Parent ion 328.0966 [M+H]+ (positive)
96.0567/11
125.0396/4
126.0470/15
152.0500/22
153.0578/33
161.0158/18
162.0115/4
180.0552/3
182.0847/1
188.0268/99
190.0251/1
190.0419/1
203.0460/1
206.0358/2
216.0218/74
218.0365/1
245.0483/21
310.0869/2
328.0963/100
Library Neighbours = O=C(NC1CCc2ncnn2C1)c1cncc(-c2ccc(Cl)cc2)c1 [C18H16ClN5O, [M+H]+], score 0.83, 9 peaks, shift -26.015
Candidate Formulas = C16H14ClN5O (+1.9 ppm), C11H19FNO7P (+3.1 ppm), C12H22ClNO5S (-4.3 ppm), C8H17F4N3O4S (+5.3 ppm), C11H14ClF4N5 (+5.9 ppm); 66 CHNOPSFCl formulas within 10 ppm
Formula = C16H14ClN5O
Fragments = 245.0483 C13H10ClN2O+; 216.0218 C12H7ClNO+; 188.0268 C11H7ClN+; 153.0578 C11H7N+; 152.0500 C11H6N+; 96.0567 C4H6N3+
Smiles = n1ncn(C)c1CNC(=O)c1cncc(-c2ccc(Cl)cc2)c1
Instrument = Bruker timsTOF Pro 2
Collision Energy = stepped 20/40/60 eV
Ccs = 187.8
